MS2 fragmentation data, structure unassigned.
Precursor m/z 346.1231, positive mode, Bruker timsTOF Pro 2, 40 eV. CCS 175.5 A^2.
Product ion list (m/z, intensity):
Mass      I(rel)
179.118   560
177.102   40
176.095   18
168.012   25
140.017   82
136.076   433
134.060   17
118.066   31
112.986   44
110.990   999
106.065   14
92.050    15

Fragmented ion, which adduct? [M+H]+. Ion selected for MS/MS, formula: C17H20N3O3S+. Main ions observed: 179.118 C10H15N2O+; 177.102 C10H13N2O+; 140.017 C6H6NOS+; 136.076 C8H10NO+; 118.066 C8H8N+; 110.990 C5H3OS+. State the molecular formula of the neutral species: C17H19N3O3S. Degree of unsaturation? 10. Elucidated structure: O=C(NCC(=O)N1CCN(c2ccccc2O)CC1)c1cccs1.
